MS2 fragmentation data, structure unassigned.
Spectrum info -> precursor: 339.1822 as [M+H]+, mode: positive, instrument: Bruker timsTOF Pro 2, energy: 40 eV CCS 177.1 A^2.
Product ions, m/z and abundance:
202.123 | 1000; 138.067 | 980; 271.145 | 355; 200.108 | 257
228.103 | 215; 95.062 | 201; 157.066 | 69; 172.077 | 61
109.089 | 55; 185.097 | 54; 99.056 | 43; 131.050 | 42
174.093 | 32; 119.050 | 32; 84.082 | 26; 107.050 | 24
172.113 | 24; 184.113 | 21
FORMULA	C19H22N4O2
SMILES	O=C(NCCn1cccn1)N1CCCC2(C=Cc3ccccc3O2)C1
